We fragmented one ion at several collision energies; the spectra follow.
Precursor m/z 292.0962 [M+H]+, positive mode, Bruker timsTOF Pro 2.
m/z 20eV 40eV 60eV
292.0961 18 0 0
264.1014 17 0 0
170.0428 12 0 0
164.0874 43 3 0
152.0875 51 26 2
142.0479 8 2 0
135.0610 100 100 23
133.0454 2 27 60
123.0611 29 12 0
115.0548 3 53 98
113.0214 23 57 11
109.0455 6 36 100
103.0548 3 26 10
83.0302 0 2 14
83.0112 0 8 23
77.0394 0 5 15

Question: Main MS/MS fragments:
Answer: 264.1014 C12H14F4NO+; 170.0428 C5H7F3NO2+; 164.0874 C10H11FN+; 152.0875 C9H11FN+; 135.0610 C9H8F+; 113.0214 C3H4F3O+; 103.0548 C8H7+; 83.0302 C2H5F2O+
Question: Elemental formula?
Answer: C13H13F4NO2
Question: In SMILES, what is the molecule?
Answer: O=C(COCC(F)(F)F)NC1CC1c1cccc(F)c1
